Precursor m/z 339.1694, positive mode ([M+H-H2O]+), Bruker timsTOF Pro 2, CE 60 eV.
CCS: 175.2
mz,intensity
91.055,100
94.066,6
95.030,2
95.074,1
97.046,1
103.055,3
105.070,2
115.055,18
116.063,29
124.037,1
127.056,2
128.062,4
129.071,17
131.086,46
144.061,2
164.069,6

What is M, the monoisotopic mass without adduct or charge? 356.1736. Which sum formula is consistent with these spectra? C20H24N2O4. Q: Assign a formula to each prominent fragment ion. 116.063 C9H8+, 115.055 C9H7+, 91.055 C7H7+. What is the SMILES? Cc1ccc(OCc2ccc(C(=O)N3CCOC4CNCC43)o2)c(C)c1.
